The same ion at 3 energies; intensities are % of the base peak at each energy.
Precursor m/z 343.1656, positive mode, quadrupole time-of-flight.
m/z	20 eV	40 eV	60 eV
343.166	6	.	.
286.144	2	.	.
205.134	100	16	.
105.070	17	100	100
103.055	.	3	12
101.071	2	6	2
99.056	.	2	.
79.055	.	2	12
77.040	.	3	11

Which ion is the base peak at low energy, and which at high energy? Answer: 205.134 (C12H17N2O+) and 105.070 (C8H9+), respectively.
{"adduct": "[M+H]+", "formula": "C19H22N2O4", "smiles": "Cc1ccccc1CN(C)C(=O)NCCOc1ccc2c(c1)OCO2"}
